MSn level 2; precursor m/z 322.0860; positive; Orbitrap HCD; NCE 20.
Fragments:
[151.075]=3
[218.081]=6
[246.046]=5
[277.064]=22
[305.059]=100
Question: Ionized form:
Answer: [M+H]+
Question: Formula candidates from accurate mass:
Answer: C14H15N3O4S (+1.2 ppm), C12H17F2N3OS2 (+1.9 ppm), C17H14F3NS (-3.7 ppm), C16H17Cl2N3 (-3.8 ppm), C11H13F2N3O6 (+4.6 ppm); 39 CHNOPSFCl formulas within 5 ppm
Question: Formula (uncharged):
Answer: C14H15N3O4S
Question: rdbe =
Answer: 9
Question: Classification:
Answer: Diazines / Pyrimidines and pyrimidine derivatives
Question: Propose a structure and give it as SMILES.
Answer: COc1ccc(OC)c(-c2cc(=O)[nH]c(=S)n2CC(N)=O)c1
